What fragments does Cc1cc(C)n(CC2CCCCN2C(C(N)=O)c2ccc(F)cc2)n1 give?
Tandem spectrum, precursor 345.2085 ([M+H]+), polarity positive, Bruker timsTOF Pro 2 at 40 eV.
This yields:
**major [over 30%]** 98.097 [C6H12N+] 124.056 [C7H7FN+] 126.092 [C7H12NO+] 204.119 [C13H15FN+]
**moderate [5 to 30%]** 82.065 [C5H8N+] 96.081 [C6H10N+] 97.045 [C6H6F+] 152.051 [C8H7FNO+] 194.166 220.114 [C13H15FNO+] 249.140 [C14H18FN2O+]
**minor [up to 5%]** 81.070 [C6H9+] 84.081 [C5H10N+] 97.089 [C6H11N+] 109.045 [C7H6F+]
